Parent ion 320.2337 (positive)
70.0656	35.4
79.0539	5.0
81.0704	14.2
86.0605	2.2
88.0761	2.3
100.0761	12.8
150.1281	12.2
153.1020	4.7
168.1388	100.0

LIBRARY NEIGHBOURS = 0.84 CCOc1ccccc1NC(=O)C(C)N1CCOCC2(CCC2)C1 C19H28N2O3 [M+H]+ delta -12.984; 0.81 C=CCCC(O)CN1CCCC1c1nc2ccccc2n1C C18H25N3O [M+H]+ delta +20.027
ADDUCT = [M+H]+
FORMULA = C18H29N3O2
FRAGMENTS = 168.1388 C10H18NO+, 150.1281 C10H16N+, 100.0761 C5H10NO+, 81.0704 C6H9+, 70.0656 C4H8N+
DIAGNOSTIC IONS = 70.0656 = pyrrolinium (proline/pyrrolidine immonium)
SMILES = C1(O)CCCCC1N1CCC(Oc2ccnc(CN(C)C)c2)C1
INSTRUMENT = Bruker timsTOF Pro 2
COLLISION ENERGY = 40 eV
CCS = 176.7
